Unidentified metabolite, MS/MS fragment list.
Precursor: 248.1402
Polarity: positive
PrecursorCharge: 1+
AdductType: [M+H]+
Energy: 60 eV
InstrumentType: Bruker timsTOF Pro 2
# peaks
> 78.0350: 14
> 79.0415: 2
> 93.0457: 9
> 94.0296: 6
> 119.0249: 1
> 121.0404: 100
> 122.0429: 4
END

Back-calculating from [M+H]+, 248.1402 - 1.0073 yields a neutral mass of 247.1329 Da.
Got 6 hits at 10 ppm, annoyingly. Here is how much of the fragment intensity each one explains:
C10H18FN3O3 -1.2 ppm, 97%
C13H17N3O2 +3.4 ppm, 97%
C8H18ClN7 +6.9 ppm, 87%
Parsimony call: C13H17N3O2 (+3.4 ppm, RDBE 7) beats C10H18FN3O3, which covers the fragments equally but needs more heteroatom kinds.
Taking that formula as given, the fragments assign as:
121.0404 C6H5N2O+, loss of C7H13NO
94.0296 C5H4NO+, loss of C8H14N2O
93.0457 C5H5N2+, loss of C8H13NO2
78.0350 C5H4N+, loss of C8H14N2O2
Hence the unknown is O=C(Nc1cccnc1)N1CCOCC2(CC2)C1, corresponding to C13H17N3O2.
